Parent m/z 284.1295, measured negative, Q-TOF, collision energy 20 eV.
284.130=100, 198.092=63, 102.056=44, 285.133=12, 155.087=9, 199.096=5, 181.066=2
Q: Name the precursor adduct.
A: [M-H]-
Q: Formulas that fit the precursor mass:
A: C17H19NO3 (+1.0 ppm), C12H22F3NOS (-2.3 ppm), C8H24N5O2PS (-7.2 ppm); 24 CHNOPSFCl formulas within 10 ppm
Q: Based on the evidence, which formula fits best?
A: C17H19NO3
Q: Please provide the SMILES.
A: CC(CNC(=O)CCc1ccc2ccccc2c1)C(=O)O
